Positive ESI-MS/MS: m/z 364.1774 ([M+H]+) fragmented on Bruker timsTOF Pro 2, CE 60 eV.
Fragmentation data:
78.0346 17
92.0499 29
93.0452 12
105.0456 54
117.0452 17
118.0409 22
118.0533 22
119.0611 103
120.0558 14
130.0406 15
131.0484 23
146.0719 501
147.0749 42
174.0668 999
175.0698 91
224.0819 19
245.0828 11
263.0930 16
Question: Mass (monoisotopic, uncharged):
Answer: 363.1695
Question: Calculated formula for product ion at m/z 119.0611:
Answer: C7H7N2+
Question: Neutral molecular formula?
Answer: C20H21N5O2
Question: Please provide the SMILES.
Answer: Cc1nn(C)c2ncc(C(=O)Nc3cccc(C(=O)N4CCCC4)c3)cc12
